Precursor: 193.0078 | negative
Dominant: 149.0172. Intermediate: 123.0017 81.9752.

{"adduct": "[M-H]-", "candidate_formulas": "C8H6N2O2S (+0.4 ppm), C8H3F5 (-2.1 ppm), C7H8ClFO3 (+2.5 ppm); 4 CHNOPSFCl formulas within 5 ppm", "formula": "C8H6N2O2S", "fragments": "149.0172 C7H5N2S-", "groups": "carboxylic acid, pyridine", "name": "3-methyl-[1,2]thiazolo[5,4-b]pyridine-5-carboxylic acid", "smiles": "Cc1nsc2ncc(C(=O)O)cc12", "instrument": "Orbitrap ID-X", "collision_energy": "30% (normalized)"}
